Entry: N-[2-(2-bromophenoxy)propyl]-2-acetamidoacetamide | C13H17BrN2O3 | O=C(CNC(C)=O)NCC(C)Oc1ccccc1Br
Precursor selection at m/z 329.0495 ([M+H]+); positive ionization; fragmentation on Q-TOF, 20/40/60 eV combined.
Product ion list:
strong (>30%): 230.0182 [C9H13BrNO+]
medium (5-30%): 86.0597 [C4H8NO+] 115.0870 [C5H11N2O+] 157.0979 [C7H13N2O2+] 287.0393 [C11H16BrN2O2+]
weak (<5%): 100.0399 [C4H6NO2+] 139.0876 [C7H11N2O+]
CCS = 164.7
